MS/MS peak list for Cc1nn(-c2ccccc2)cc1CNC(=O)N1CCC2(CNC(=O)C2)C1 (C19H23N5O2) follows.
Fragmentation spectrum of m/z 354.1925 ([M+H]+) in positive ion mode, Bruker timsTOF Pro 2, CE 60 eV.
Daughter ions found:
(77.0400,23); (103.0552,27); (118.0659,19); (130.0658,60); (158.0841,15); (159.0921,64); (171.0924,100); (214.0981,18)
Collision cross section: 177.5
